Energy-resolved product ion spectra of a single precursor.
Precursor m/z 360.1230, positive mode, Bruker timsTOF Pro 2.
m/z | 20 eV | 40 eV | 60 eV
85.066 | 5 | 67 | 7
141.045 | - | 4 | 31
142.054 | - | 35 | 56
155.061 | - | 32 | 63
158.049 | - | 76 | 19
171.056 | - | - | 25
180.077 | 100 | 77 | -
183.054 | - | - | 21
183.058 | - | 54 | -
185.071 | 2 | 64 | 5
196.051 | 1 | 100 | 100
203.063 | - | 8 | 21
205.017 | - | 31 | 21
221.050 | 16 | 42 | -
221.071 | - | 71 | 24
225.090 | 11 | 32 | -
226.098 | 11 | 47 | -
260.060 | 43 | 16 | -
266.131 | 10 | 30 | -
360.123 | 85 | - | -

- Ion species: [M+H]+
- Assign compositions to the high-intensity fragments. 205.017 C10H6ClN2O+; 180.077 C8H10N3O2+; 171.056 C10H7N2O+; 155.061 C10H7N2+; 141.045 C9H5N2+; 85.066 C5H9O+
- Write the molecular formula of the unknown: C17H18ClN5O2
- Give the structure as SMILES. CCN(C(=O)c1cn(CC2(C)COC2)nn1)c1ccc(C#N)c(Cl)c1
